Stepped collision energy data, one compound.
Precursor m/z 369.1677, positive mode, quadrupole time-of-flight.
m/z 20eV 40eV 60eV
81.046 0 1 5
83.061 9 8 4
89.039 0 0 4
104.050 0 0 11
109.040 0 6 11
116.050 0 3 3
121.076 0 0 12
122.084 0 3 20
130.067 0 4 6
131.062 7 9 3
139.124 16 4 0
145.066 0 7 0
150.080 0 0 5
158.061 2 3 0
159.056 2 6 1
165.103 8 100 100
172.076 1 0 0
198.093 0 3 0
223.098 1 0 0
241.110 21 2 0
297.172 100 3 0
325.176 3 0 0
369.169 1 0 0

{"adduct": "[M+H]+", "fragments": "165.103 C9H13N2O+; 139.124 C8H15N2+; 122.084 C7H10N2+; 121.076 C7H9N2+; 109.040 C5H5N2O+; 104.050 C7H6N+", "formula": "C18H20N6O3", "smiles": "c1ccc(-n2cc(C(=O)O)nn2)cc1NC(=O)c1cc(C(C)(C)C)nn1C", "name": "1-[3-(3-tert-butyl-1-methyl-1H-pyrazole-5-amido)phenyl]-1H-1,2,3-triazole-4-carboxylic acid"}
